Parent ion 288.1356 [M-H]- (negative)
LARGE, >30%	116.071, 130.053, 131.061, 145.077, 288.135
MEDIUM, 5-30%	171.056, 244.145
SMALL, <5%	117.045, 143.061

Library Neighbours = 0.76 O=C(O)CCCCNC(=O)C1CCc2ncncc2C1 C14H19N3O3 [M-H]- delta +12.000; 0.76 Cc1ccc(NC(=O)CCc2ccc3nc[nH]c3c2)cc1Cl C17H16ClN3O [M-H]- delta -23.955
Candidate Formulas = C7H21ClFN7O2 (-0.2 ppm), C15H19N3O3 (+0.8 ppm), C8H19N9OS (-1.6 ppm), C8H16FN9O2 (+6.1 ppm); 19 CHNOPSFCl formulas within 10 ppm
Formula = C15H19N3O3
Fragments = 244.145 C14H18N3O-, 171.056 C10H7N2O-, 145.077 C9H9N2-, 143.061 C9H7N2-, 131.061 C8H7N2-, 130.053 C8H6N2-, 116.071 C5H10NO2-
Smiles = Cc1nc2ccccc2n1CC(=O)NC(C(=O)O)C(C)C
Instrument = Bruker timsTOF Pro 2
Collision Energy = stepped 20/40/60 eV
Ccs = 173.6
